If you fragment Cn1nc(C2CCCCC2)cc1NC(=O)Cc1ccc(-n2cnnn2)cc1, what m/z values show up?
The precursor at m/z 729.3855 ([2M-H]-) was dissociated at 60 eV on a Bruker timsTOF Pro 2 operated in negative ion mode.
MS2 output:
| m/z | rel. int. | ion |
|---|---|---|
| 104.051 | 440 | C7H6N- |
| 129.045 | 41 |  |
| 130.054 | 182 | C8H6N2- |
| 131.062 | 999 | C8H7N2- |
| 157.040 | 71 |  |
| 159.068 | 610 | C8H7N4- |
| 336.184 | 432 |  |
| 364.189 | 291 | C19H22N7O- |
CCS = 278.0
